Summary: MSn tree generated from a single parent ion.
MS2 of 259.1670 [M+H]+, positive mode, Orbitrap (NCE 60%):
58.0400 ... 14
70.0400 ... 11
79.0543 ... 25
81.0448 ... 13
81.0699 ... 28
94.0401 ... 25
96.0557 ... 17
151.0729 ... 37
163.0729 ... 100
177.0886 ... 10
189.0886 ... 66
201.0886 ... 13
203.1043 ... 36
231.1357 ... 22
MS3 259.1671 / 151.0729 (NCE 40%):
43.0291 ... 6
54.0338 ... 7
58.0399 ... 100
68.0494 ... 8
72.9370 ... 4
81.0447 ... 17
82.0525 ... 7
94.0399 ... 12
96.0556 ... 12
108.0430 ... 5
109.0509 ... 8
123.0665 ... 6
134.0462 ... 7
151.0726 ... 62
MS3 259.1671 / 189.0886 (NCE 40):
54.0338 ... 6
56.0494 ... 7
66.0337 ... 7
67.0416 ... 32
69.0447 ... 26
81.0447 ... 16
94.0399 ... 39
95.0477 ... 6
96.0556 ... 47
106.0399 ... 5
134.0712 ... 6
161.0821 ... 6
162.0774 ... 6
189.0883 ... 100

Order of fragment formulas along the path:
C13H19N6+, minus C5H10 gives C8H9N6+
Elemental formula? C13H18N6
What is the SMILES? CCn1c(-c2ccn[nH]2)nnc1N1CC2CCC2C1
